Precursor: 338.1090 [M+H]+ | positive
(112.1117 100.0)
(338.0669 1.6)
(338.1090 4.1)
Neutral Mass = 337.1016
Formula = C16H20ClN3OS
Precursor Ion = C16H21ClN3OS+
Fragments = 112.1117 C7H14N+
Smiles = CC1CCN(Cc2nnc(SCc3ccc(Cl)cc3)o2)CC1
Instrument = Orbitrap ID-X
Collision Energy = 20% (normalized)
